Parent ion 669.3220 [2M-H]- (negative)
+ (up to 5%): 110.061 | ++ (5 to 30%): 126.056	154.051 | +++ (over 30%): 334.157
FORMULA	C17H22FN3O3
GROUPS	carboxylic acid, amide, tertiary amine, aniline nitrogen, benzene ring, piperazine, pyrrolidine
SMILES	O=C(O)C1CCCN1CC(=O)N1CCN(c2ccc(F)cc2)CC1
INSTRUMENT	Bruker timsTOF Pro 2
COLLISION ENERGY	stepped 20/40/60 eV
CCS	249.2
